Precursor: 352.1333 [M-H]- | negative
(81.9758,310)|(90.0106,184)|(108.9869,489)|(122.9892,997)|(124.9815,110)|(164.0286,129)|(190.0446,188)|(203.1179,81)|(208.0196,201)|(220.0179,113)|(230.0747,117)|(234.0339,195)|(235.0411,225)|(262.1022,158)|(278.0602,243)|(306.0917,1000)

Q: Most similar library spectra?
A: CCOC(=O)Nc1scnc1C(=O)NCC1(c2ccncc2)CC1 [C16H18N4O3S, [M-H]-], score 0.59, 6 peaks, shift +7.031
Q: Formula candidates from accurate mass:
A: C16H23N3O4S (-1.0 ppm), C16H21ClFN5O (-3.7 ppm), C13H24FN3O5S (-4.2 ppm); 65 CHNOPSFCl formulas within 10 ppm
Q: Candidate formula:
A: C16H23N3O4S
Q: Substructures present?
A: amide; methoxy; carbamate; thiazole
Q: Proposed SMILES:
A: CCOC(=O)Nc1scnc1C(=O)NC1C(C)C(OC)C12CCC2
Q: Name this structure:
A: ethyl N-[4-({3-methoxy-2-methylspiro[3.3]heptan-1-yl}carbamoyl)-1,3-thiazol-5-yl]carbamate
Q: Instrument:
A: Bruker timsTOF Pro 2
Q: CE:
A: 40 eV
Q: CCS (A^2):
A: 184.4
